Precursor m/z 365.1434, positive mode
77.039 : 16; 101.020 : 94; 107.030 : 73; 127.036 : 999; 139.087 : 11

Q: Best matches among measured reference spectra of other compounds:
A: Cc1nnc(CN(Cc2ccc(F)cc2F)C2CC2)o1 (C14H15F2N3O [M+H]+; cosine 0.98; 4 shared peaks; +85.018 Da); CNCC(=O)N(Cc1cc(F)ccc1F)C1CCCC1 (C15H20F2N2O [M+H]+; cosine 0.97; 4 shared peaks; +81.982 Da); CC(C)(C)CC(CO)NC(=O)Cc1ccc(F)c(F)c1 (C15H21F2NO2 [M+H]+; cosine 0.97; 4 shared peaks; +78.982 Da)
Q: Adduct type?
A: [M+H]+
Q: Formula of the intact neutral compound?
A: C17H18F2N4O3
Q: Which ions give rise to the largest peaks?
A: 127.036 C7H5F2+; 107.030 C7H4F+
Q: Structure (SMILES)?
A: CCC1(c2nc(CC(=O)NCc3ccc(F)c(F)c3)no2)CCNC1=O
Q: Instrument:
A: Bruker timsTOF Pro 2
Q: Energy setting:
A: 60 eV
